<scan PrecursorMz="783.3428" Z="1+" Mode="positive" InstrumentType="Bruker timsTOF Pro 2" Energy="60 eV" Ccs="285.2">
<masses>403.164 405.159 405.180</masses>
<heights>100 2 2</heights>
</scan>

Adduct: [2M+Na]+
exact_mass_neutral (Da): 380.1770
Elemental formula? C19H28N2O4S
Give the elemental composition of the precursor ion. C38H56N4NaO8S2+
